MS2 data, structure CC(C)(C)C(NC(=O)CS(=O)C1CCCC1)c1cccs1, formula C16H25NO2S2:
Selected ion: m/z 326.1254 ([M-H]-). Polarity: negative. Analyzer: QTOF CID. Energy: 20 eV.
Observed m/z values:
Ion m/z	int	label
82.9949	4
131.0519	17
131.0550	7	C6H11OS-
182.9797	2
194.0624	11
194.0658	7	C10H12NOS-
210.0968	68	C11H16NOS-
240.0551	43	C11H14NOS2-
257.0542	8
258.0625	89
326.1262	100	C16H24NO2S2-
